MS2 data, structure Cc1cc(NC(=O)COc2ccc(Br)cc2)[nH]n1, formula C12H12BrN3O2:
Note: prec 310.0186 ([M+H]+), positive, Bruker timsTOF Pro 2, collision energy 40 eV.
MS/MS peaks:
mass_to_charge = 77.0388 relInt = 2 assignment = C6H5+; mass_to_charge = 78.0468 relInt = 4 assignment = C6H6+
mass_to_charge = 83.0605 relInt = 10 assignment = C4H7N2+; mass_to_charge = 93.0450 relInt = 2
mass_to_charge = 96.0559 relInt = 10 assignment = C4H6N3+; mass_to_charge = 97.0637 relInt = 100
mass_to_charge = 110.0715 relInt = 27 assignment = C5H8N3+; mass_to_charge = 138.0673 relInt = 6 assignment = C6H8N3O+
mass_to_charge = 139.0736 relInt = 4; mass_to_charge = 154.9497 relInt = 8 assignment = C6H4Br+
mass_to_charge = 156.9651 relInt = 3 assignment = C6H6Br+; mass_to_charge = 184.9595 relInt = 8 assignment = C7H6BrO+
mass_to_charge = 186.0797 relInt = 3
